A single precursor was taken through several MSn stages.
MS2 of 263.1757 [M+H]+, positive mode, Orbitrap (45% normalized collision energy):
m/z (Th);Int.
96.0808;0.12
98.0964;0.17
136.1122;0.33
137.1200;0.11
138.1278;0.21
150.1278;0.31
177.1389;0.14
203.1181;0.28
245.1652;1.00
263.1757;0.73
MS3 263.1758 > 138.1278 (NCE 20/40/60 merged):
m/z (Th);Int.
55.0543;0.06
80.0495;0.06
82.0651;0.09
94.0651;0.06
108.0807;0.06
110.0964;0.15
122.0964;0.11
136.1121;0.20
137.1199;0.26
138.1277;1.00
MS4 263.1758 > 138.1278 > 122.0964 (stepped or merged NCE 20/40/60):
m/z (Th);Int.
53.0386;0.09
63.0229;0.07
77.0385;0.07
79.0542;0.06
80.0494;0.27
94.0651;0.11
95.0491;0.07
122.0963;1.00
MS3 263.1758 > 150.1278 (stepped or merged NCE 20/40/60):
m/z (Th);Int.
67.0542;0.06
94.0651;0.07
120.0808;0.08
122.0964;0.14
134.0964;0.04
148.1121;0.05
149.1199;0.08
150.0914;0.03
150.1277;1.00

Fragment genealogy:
C15H23N2O2+ -(C6H7NO2)-> C9H16N+ -(CH4)-> C8H12N+
C15H23N2O2+ -(C5H7NO2)-> C10H16N+
Formula	C15H22N2O2
Class	Matrine alkaloids
Np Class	Alkaloids > Lysine alkaloids
Smiles	O=C1C=CCC2C3CCC[N+]4([O-])CCCC(CN12)C34
Name	Oxysophocarpine
